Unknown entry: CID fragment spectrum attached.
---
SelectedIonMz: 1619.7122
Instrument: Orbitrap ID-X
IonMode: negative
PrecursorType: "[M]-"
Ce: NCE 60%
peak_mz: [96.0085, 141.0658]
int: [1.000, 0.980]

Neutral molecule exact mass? 1619.7104
Provide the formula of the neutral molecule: C72H101N17O26
RDB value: 31
Identify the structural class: Organic acids and derivatives > Peptidomimetics > Depsipeptides
2D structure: CCCCCCCCCC(=O)NC(Cc1c[nH]c2ccccc12)C(=O)NC(CC(N)=O)C(=O)NC(CC(=O)O)C(=O)NC1C(=O)NCC(=O)NC(CCCN)C(=O)NC(CC(=O)O)C(=O)NC(C)C(=O)NC(CC(=O)O)C(=O)NCC(=O)NC(CO)C(=O)NC(C(C)CC(=O)O)C(=O)NC(CC(=O)c2ccccc2N)C(=O)OC1C
What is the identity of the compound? Daptomycin
Source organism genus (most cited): Streptomyces
